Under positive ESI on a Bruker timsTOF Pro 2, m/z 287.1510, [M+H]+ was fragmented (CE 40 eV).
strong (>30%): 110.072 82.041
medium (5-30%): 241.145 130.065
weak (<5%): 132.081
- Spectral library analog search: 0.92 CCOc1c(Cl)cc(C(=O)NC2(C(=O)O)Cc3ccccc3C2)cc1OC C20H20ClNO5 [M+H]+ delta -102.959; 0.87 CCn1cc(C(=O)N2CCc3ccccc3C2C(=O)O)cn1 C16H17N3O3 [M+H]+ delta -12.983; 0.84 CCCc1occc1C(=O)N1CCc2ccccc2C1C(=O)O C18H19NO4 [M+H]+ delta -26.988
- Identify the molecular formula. C15H18N4O2
- Note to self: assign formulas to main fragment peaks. 241.145 C14H17N4+; 132.081 C9H10N+; 130.065 C9H8N+; 110.072 C5H8N3+; 82.041 C3H4N3+
- functional_groups: carboxylic acid, tertiary amine, benzene ring
- Which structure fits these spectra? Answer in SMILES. CCn1cc(CN2CCc3ccccc3C2C(=O)O)nn1
